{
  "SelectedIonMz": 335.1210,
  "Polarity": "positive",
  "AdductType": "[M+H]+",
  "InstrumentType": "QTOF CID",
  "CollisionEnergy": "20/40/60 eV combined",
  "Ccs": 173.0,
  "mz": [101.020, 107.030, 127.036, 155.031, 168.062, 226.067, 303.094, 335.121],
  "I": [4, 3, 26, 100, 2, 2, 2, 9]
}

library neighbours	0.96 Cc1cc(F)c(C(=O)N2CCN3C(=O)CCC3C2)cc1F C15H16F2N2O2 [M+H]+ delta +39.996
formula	C17H16F2N2O3
rdbe	10
name	methyl 2-[1-(2,4-difluoro-5-methylphenyl)-N-(6-methylpyridin-2-yl)formamido]acetate
smiles	COC(=O)CN(C(=O)c1cc(C)c(F)cc1F)c1cccc(C)n1
